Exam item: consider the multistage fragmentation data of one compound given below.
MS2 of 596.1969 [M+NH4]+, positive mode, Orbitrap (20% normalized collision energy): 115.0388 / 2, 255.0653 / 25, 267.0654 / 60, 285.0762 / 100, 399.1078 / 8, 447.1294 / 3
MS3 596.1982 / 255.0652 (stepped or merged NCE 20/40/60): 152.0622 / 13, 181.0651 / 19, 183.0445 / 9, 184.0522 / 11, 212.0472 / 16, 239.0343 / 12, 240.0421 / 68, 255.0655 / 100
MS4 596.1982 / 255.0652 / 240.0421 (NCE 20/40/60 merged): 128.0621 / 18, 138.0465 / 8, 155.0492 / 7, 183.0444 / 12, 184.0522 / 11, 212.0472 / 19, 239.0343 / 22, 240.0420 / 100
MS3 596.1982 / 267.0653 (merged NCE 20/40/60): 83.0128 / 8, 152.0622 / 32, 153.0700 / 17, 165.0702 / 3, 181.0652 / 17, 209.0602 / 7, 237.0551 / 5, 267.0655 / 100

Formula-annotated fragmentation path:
C27H34NO14+, minus C12H23NO10 gives C15H11O4+, minus CH3 gives C14H8O4+
C27H34NO14+, minus C11H23NO10 gives C16H11O4+
formula	C27H30O14
class	Anthraquinones
smiles	COc1c(CO)c(OC2OC(COC3OCC(O)C(O)C3O)C(O)C(O)C2O)cc2c1C(=O)c1ccccc1C2=O
name	damnacanthol-3-O-beta-primeveroside
main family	Rubiaceae
